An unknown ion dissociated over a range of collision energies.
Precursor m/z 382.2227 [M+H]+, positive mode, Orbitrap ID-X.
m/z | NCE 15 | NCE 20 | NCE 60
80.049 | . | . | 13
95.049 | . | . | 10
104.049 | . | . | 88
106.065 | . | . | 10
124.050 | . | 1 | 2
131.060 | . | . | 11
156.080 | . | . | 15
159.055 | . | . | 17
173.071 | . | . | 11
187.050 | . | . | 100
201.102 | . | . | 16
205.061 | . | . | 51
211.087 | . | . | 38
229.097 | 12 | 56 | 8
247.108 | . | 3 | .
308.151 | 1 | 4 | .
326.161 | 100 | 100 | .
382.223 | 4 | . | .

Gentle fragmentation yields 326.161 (C17H20N5O2+) as the main ion, while stronger fragmentation makes 187.050 (C10H7N2O2+) the main ion.
formula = C21H27N5O2
smiles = CCCOc1cn(-c2ccccc2)nc1C(=O)Nc1cc(C)nn1C(C)(C)C
